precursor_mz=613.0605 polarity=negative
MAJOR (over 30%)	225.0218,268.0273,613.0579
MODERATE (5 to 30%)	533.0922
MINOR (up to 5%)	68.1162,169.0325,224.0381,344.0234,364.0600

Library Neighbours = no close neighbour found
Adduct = [M-H]-
Neutral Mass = 614.0681
Candidate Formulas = C29H24Cl2N2O7S (-0.6 ppm), C15H20ClF5N10O5S2 (+1.6 ppm), C20H24Cl2F4N2O11 (-2.5 ppm), C22H27ClO16S (-5.0 ppm); 587 CHNOPSFCl formulas within 5 ppm
Formula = C29H24Cl2N2O7S
Class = Carboxylic acids and derivatives / Amino acids, peptides, and analogues
Smiles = CS(=O)(=O)c1cccc(CC(NC(=O)c2c(Cl)cc3c(c2Cl)CCN(C(=O)c2ccc4ccoc4c2)C3)C(=O)O)c1
Name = Lifitegrast
Instrument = Orbitrap ID-X
Collision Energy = NCE 20
